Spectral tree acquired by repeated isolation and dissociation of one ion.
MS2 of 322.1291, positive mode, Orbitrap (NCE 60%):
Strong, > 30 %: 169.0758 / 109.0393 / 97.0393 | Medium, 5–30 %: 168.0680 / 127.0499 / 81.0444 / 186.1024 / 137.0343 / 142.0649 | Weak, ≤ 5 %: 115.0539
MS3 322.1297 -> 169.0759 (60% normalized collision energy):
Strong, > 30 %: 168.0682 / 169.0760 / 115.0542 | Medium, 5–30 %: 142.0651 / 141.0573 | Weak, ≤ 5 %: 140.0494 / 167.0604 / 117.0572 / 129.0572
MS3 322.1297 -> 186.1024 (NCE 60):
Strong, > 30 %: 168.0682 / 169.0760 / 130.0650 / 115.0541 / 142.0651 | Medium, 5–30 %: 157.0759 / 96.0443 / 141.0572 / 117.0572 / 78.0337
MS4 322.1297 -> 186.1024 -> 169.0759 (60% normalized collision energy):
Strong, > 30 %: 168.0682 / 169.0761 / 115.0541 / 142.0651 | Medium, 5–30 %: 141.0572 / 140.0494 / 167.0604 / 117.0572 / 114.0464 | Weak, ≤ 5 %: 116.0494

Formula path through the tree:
C17H16N5O2+ -(C6H7N3O2)-> C11H9N2+
C17H16N5O2+ -(C6H4N2O2)-> C11H12N3+ -(H3N)-> C11H9N2+
Which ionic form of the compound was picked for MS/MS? [M+H]+. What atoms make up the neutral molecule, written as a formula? C17H15N5O2. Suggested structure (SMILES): c1ccnn(CC(=O)NCc2cccnc2-c2cccnc2)c1=O.
